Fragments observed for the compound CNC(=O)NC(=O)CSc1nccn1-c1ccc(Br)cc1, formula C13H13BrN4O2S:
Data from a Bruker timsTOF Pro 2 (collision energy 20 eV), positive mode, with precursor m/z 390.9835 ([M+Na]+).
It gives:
High: [316.936; 296.955; 294.953]
Mid: [390.985; 318.939; 296.967]
Low: [319.948; 317.944; 317.931; 296.942; 295.962; 295.952]
Collision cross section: 190.4
